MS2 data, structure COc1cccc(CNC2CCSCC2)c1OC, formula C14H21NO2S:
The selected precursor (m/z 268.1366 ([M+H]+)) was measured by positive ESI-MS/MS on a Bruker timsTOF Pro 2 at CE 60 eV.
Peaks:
Low abundance, 0-5%: [65.0395 79.0547 105.0340]
Less abundant, 5-30%: [77.0394 78.0468 136.0520]
Abundant, 30-100%: [91.0546 135.0446]
CCS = 163.6
